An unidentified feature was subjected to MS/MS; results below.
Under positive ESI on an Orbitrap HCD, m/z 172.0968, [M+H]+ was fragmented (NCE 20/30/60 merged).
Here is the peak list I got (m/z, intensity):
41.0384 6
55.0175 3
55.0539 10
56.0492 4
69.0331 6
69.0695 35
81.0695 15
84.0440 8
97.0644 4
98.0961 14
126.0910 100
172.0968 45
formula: C8H13NO3
smiles: CC(C)C1(C(=O)O)CNC(=O)C1
name: 5-oxo-3-(propan-2-yl)pyrrolidine-3-carboxylic acid
